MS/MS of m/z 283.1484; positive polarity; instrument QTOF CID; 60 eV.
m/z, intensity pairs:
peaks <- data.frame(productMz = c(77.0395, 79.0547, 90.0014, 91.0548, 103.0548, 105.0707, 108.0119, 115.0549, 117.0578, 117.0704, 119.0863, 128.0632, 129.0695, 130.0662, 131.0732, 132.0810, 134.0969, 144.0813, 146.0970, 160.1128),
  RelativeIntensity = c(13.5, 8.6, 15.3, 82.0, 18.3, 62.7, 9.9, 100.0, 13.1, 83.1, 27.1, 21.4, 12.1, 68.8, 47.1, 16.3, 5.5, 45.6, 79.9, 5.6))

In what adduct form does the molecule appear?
[M+H]+
Molecule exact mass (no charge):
282.1402
What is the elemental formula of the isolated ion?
C14H23N2O2S+
Product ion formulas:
146.0970 C10H12N+, 144.0813 C10H10N+, 131.0732 C9H9N+, 130.0662 C9H8N+, 117.0704 C9H9+, 115.0549 C9H7+, 105.0707 C8H9+, 91.0548 C7H7+
What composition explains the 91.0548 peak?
C7H7+
Single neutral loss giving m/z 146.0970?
C4H11NO2S
Any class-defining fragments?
91.0548 = benzyl/tropylium
Molecular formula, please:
C14H22N2O2S
Index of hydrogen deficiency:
5
List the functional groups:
tertiary amine, sulfonamide, benzene ring
Name:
N-[2-(1,2,3,4-tetrahydroisoquinolin-2-yl)ethyl]propane-1-sulfonamide
Candidate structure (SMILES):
CCCS(=O)(=O)NCCN1CCc2ccccc2C1
